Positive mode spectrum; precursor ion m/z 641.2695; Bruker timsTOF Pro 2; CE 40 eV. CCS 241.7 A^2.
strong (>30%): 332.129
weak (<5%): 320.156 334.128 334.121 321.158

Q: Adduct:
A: [2M+Na]+
Q: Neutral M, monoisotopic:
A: 309.1399
Q: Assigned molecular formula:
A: C16H23NO3S
Q: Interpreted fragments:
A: 332.129 C16H23NNaO3S+
Q: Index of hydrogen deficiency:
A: 6
